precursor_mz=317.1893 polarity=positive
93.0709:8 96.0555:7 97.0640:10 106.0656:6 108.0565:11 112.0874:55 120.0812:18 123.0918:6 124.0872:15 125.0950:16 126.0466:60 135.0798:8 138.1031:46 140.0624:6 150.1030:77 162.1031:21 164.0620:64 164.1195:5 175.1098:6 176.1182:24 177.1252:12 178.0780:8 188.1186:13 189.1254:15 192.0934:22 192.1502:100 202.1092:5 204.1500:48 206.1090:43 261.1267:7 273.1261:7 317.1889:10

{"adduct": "[M+H]+", "formula": "C16H21FN6", "fragments": "192.1502 C11H18N3+; 164.0620 C8H7FN3+; 150.1030 C8H12N3+; 126.0466 C5H5FN3+; 112.0874 C5H10N3+", "smiles": "CC(C)c1n[nH]c(C2CN(c3cc(F)ncn3)CC2C2CC2)n1", "instrument": "Bruker timsTOF Pro 2", "collision_energy": "40 eV", "ccs": "177.9"}
